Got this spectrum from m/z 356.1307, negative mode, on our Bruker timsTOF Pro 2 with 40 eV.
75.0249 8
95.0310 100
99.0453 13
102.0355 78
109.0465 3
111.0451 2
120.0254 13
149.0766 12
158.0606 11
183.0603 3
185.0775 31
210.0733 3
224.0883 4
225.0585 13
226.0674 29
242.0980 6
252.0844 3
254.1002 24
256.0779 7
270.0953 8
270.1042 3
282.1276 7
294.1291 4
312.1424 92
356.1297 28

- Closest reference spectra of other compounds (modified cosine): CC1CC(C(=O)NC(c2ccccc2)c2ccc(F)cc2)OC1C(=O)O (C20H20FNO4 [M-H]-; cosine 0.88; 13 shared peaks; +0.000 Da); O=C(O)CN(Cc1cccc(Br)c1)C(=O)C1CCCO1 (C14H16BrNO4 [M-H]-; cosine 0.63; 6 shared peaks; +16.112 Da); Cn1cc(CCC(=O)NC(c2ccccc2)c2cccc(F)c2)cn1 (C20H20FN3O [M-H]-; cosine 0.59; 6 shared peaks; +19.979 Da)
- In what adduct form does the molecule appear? [M-H]-
- Neutral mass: 357.1376
- Possible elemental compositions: C20H20FNO4 (+1.0 ppm), C15H18F3N5O2 (-9.2 ppm), C16H24FN3OS2 (+9.8 ppm); 69 CHNOPSFCl formulas within 10 ppm
- Empirical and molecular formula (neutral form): C20H20FNO4
- Assign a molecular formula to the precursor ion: C20H19FNO4-
- Propose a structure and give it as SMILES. CC1CC(C(=O)NC(c2ccccc2)c2cccc(F)c2)OC1C(=O)O
